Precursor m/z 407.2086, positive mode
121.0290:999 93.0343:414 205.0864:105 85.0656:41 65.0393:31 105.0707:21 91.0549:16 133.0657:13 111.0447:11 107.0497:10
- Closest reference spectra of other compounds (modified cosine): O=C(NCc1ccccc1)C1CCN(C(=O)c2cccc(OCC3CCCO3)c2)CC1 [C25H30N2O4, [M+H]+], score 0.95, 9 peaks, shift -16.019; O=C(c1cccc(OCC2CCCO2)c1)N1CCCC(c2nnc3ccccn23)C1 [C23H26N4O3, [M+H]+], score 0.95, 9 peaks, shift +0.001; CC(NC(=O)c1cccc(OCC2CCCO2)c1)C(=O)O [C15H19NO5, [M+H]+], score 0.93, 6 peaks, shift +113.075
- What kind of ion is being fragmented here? [M+H]+
- Neutral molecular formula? C23H26N4O3
- Which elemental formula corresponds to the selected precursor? C23H27N4O3+
- SMILES: O=C(c1cccc(OCC2CCCO2)c1)N1CCC(c2nnc3ccccn23)CC1
- MS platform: Bruker timsTOF Pro 2
- CE: 60 eV
- CCS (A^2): 190.6
